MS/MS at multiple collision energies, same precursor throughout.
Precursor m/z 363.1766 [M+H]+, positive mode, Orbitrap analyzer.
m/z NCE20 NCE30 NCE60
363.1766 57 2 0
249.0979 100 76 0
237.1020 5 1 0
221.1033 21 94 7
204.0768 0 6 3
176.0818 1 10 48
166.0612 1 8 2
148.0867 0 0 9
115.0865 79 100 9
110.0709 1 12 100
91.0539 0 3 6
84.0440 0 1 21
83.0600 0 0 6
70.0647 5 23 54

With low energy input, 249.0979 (C11H13N4O3+) is the prominent product ion; with high energy input, 110.0709 (C5H8N3+) is.
FRAGMENTS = 249.0979 C11H13N4O3+, 221.1033 C10H13N4O2+, 176.0818 C9H10N3O+, 115.0865 C5H11N2O+, 110.0709 C5H8N3+, 84.0440 C4H6NO+, 70.0647 C4H8N+
FORMULA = C16H22N6O4
SMILES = NC(=O)C1CCCN1C(=O)C(Cc1cnc[nH]1)NC(=O)C1CCC(=O)N1
NAME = protirelin
